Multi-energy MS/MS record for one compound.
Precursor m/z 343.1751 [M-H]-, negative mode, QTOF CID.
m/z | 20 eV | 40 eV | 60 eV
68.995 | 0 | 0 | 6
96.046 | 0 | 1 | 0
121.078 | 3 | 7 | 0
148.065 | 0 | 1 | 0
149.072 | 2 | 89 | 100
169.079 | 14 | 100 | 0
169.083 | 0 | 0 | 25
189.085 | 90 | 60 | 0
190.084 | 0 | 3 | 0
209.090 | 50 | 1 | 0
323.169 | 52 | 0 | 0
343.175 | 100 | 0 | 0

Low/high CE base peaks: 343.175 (C16H22F3N4O-) / 149.072 (C8H9N2O-).
1. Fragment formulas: 323.169 C16H21F2N4O-, 209.090 C8H12F3N2O-, 189.085 C8H11F2N2O-, 169.079 C8H10FN2O-, 149.072 C8H9N2O-
2. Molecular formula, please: C16H23F3N4O
3. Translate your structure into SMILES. O=C(NCc1[nH]nc2c1CCCC2)C1CCCN(CC(F)(F)F)C1
4. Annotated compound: N-[(4,5,6,7-tetrahydro-2H-indazol-3-yl)methyl]-1-(2,2,2-trifluoroethyl)piperidine-3-carboxamide
